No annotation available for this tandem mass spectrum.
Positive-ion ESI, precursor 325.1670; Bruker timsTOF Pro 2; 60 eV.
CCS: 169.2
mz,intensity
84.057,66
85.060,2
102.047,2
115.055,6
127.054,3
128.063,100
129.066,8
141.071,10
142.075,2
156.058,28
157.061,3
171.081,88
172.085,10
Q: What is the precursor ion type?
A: [M+H]+
Q: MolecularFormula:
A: C18H20N4O2
Q: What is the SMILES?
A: COc1ccc2cccc(CC(=O)N(C)Cc3ncnn3C)c2c1
Q: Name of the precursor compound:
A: 2-(7-methoxynaphthalen-1-yl)-N-methyl-N-[(1-methyl-1H-1,2,4-triazol-5-yl)methyl]acetamide
